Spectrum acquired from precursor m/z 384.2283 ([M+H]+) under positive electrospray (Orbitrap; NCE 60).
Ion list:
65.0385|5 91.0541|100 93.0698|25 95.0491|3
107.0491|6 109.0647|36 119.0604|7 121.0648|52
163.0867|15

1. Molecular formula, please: C22H29N3O3
2. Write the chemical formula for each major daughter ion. 163.0867 C9H11N2O+; 121.0648 C8H9O+; 109.0647 C7H9O+; 93.0698 C7H9+; 91.0541 C7H7+
3. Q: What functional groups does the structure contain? amide, methoxy, benzene ring, pyrazole
4. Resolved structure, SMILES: COc1ccccc1CN(CC1CCCO1)C(=O)c1c2c(nn1C)CCCC2
